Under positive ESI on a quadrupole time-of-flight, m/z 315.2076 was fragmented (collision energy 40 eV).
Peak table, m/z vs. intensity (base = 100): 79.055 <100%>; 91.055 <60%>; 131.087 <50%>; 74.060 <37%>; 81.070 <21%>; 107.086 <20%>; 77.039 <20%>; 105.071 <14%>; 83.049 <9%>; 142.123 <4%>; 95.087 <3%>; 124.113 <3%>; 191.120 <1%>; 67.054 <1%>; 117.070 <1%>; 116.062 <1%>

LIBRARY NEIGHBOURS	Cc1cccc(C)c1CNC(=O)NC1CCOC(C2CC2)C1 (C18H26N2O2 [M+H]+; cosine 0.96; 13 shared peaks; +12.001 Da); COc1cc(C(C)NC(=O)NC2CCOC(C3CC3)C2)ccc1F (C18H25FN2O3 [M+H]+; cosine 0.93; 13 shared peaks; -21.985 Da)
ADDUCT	[M+H]+
NEUTRAL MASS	314.1994
FORMULA	C19H26N2O2
PRECURSOR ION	C19H27N2O2+
SMILES	O=C(NCc1ccc2c(c1)CCC2)NC1CCOC(C2CC2)C1
